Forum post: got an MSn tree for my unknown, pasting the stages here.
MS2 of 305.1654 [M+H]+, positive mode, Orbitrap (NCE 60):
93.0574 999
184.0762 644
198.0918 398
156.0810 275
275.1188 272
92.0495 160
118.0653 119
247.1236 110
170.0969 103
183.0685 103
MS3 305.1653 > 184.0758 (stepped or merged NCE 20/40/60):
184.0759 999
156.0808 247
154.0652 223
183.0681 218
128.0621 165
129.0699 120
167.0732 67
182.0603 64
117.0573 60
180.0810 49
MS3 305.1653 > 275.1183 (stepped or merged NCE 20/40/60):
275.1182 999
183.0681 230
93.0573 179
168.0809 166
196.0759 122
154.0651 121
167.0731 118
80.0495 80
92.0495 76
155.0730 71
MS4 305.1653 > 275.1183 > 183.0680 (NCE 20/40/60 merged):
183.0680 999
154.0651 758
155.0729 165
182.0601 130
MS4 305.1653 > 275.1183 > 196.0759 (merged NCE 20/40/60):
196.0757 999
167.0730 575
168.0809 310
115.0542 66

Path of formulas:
C20H21N2O+ -(C8H11N)-> C12H10NO+
C20H21N2O+ -(C2H6)-> C18H15N2O+ -(C6H6N)-> C12H9NO+
C20H21N2O+ -(C2H6)-> C18H15N2O+ -(C5H5N)-> C13H10NO+
1. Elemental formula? C20H20N2O
2. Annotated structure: CCC1CC(=Cc2cccnc2)C(=O)C(=Cc2cccnc2)C1
